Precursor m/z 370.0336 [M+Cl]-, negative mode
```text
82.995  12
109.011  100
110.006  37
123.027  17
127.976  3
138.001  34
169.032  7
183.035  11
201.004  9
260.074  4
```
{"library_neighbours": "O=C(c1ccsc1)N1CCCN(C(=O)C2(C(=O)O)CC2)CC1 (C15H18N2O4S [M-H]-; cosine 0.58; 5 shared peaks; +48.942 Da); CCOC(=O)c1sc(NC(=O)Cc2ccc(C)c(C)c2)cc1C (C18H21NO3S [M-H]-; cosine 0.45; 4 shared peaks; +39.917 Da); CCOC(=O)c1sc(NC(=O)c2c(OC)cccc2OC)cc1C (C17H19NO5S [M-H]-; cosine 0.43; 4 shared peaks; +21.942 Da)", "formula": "C16H17NO3S2", "fragments": "183.035 C8H9NO2S-; 138.001 C6H4NOS-; 123.027 C7H7S-; 110.006 C5H4NS-; 109.011 C6H5S-", "groups": "ester; amide; thioether; benzene ring; thiophene", "smiles": "CCOC(=O)c1sc(NC(=O)CSc2ccccc2)cc1C", "instrument": "Orbitrap ID-X", "collision_energy": "NCE 60"}
